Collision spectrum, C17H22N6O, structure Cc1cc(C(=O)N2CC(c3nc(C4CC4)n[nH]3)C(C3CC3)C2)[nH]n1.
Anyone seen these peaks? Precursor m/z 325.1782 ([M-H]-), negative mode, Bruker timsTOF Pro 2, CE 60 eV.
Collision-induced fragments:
Product m/z      Height
-----------------------
   217.1470         267
   186.0906          31
   174.1037         999
   172.0862         159
   161.0956          34
   158.0728         131
   149.0942          34
   134.0725          58
   133.0513          45
   121.0625          70
   104.0371          29
